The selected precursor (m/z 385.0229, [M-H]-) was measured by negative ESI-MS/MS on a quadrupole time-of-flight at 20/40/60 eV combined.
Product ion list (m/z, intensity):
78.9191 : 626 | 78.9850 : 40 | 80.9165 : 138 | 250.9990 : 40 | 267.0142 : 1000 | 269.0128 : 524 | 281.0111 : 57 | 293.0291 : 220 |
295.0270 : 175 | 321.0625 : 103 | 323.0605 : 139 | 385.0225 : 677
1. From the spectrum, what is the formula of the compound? C15H19BrN2O3S
2. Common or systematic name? N-[1-(4-bromophenyl)cyclopropyl]-2-(1,1-dioxo-1lambda6-thiomorpholin-4-yl)acetamide
3. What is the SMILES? O=C(CN1CCS(=O)(=O)CC1)NC1(c2ccc(Br)cc2)CC1
